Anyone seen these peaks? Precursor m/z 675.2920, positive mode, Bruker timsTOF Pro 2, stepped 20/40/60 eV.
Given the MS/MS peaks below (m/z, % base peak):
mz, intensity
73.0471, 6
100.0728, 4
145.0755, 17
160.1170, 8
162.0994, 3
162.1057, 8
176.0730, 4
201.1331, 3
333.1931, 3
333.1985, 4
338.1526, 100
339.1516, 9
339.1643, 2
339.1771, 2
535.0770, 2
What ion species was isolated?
[2M+H]+
What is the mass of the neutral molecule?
337.1426
Formula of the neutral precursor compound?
C19H19N3O3
Peak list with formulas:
145.0755 C9H9N2+
Give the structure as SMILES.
O=C(CCc1ccc(C(=O)O)cc1)NCCc1nc2ccccc2[nH]1
